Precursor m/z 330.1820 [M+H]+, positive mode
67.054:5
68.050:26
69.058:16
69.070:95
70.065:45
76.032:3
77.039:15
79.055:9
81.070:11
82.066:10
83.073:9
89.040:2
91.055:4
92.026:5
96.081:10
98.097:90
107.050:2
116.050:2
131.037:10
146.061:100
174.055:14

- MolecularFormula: C18H23N3O3
- Can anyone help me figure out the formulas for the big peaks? 174.055 C10H8NO2+, 146.061 C9H8NO+, 98.097 C6H12N+, 77.039 C6H5+, 70.065 C4H8N+, 69.070 C5H9+, 69.058 C4H7N+, 68.050 C4H6N+
- Please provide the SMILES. C(=O)(c1cc(-c2ccc(OC)cc2)no1)N(C)C1CCNCC1C
- Which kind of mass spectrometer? Bruker timsTOF Pro 2
- CE: 60 eV
- Collision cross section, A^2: 188.8
